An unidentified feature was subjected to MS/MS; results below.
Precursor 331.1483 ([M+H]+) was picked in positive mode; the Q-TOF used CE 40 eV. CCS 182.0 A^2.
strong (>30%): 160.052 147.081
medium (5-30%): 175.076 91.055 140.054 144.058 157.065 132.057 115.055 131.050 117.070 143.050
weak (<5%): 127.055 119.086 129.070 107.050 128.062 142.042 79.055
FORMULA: C18H22N2O2S
SMILES: COc1ccccc1C1CC1C(=O)NCc1nc(C(C)C)cs1
NAME: rac-(1R,2R)-2-(2-methoxyphenyl)-N-{[4-(propan-2-yl)-1,3-thiazol-2-yl]methyl}cyclopropane-1-carboxamide
